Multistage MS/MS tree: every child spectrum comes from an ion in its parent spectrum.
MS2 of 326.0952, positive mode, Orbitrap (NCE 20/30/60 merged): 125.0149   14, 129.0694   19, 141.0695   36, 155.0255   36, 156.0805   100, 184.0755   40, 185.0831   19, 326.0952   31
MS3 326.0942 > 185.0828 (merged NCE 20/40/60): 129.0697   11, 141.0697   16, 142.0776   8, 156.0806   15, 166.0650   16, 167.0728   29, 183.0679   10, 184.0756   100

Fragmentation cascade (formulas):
C19H17ClNO2+ -(C7H6ClO)-> C12H11NO+
Ion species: [M+H]+. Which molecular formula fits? C19H16ClNO2. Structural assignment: Cc1cc(OCC(=O)Nc2cccc3ccccc23)ccc1Cl.
